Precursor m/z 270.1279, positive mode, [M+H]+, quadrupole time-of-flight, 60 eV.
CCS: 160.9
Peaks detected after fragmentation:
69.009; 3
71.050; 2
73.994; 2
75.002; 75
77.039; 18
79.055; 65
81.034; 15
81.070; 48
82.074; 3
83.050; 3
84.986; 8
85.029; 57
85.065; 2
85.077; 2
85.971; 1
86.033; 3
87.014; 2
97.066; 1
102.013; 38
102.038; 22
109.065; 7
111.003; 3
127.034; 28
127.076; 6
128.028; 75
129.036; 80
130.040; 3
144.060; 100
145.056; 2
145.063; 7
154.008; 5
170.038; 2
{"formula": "C12H19N3O2S", "smiles": "CC(C)c1nnc(NC(=O)CCC2CCCO2)s1"}
